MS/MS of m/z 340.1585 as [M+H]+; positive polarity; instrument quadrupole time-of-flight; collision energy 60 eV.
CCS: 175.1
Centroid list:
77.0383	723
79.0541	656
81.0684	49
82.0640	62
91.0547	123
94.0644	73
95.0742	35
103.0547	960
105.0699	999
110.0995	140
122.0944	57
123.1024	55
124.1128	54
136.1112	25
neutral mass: 339.1504
precursor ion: C17H26NO4S+
fragments: 105.0699 C8H9+, 103.0547 C8H7+, 91.0547 C7H7+, 79.0541 C6H7+, 77.0383 C6H5+
diagnostic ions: 91.0547 = benzyl/tropylium; 77.0383 = phenyl
formula: C17H25NO4S
rdbe: 6
groups: alcohol; sulfonamide; benzene ring; pyrrolidine
smiles: CCc1cccc(S(=O)(=O)N2CCCC2C2COCCC2O)c1
